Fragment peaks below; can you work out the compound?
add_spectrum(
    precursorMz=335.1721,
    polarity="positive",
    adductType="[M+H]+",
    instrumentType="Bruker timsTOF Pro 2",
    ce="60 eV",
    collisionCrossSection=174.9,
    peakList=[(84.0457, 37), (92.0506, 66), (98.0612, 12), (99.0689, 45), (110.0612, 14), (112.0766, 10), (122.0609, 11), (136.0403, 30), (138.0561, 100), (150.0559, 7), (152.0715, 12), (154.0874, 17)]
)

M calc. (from [M+H]+): 335.1721 - 1.0073 = 334.1648 Da
Accurate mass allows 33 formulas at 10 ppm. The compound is C16H22N4O4 (+2.1 ppm, 8 rings plus double bonds).
Product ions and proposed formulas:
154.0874 C8H12NO2+, loss of C8H11N3O2
138.0561 C7H8NO2+, loss of C9H15N3O2
136.0403 C7H6NO2+, loss of C9H17N3O2
110.0612 C6H8NO+, loss of C10H15N3O3
98.0612 C5H8NO+, loss of C11H15N3O3
92.0506 C6H6N+, loss of C10H17N3O4
84.0457 C4H6NO+, loss of C12H17N3O3
So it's COc1ccnc(CN2CCOC(C)C2c2nc(C)no2)c1OC, which fits C16H22N4O4.
